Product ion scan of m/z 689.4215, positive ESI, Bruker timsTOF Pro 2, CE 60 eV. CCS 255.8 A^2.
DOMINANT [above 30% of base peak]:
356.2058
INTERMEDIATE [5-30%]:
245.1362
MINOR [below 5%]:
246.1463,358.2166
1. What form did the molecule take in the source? [2M+Na]+
2. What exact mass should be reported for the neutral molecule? 333.2165
3. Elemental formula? C17H27N5O2
4. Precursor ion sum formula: C34H54N10NaO4+
5. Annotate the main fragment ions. 356.2058 C17H27N5NaO2+
6. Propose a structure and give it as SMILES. CCc1cc(NC(=O)C2CCCN(C(=O)NC3CCCC3)C2)[nH]n1
